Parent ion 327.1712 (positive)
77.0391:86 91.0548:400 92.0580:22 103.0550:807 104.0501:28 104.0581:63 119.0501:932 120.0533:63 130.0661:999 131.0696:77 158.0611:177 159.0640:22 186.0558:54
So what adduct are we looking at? [M+H]+. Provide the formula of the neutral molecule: C19H22N2O3. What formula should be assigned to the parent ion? C19H23N2O3+. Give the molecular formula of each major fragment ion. 158.0611 C10H8NO+; 130.0661 C9H8N+; 119.0501 C8H7O+; 103.0550 C8H7+; 91.0548 C7H7+. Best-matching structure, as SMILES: Cc1ccc(-c2ocnc2C(=O)N2CC3CCCC(C2)C3O)cc1. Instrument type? Bruker timsTOF Pro 2. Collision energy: 60 eV. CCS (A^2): 175.5.
